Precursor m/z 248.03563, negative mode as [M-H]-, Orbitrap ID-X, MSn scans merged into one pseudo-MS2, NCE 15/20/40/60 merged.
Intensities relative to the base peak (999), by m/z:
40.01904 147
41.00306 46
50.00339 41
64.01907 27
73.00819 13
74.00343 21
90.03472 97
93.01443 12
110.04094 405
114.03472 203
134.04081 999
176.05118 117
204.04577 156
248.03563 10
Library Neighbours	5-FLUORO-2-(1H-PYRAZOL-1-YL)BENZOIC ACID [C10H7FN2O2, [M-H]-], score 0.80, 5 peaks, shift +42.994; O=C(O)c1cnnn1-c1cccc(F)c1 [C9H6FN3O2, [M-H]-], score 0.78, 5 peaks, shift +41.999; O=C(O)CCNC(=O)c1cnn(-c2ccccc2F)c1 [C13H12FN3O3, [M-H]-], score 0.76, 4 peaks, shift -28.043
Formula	C12H8FNO4
Precursor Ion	C12H7FNO4-
Fragments	204.04577 C11H7FNO2-; 176.05118 C10H7FNO-; 110.04094 C6H5FN-
Smiles	O=C(O)c1coc(C(=O)Nc2cccc(F)c2)c1
Name	5-[(3-fluorophenyl)carbamoyl]furan-3-carboxylic acid
